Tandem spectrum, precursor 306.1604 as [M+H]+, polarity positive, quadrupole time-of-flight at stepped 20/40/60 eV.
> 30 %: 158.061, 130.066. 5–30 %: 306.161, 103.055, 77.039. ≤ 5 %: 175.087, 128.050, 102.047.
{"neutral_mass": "305.1528", "formula": "C19H19N3O", "diagnostic_ions": "77.039 = phenyl", "smiles": "Cn1ccc2c(C(=O)N3CCCC3c3ccccn3)cccc21"}
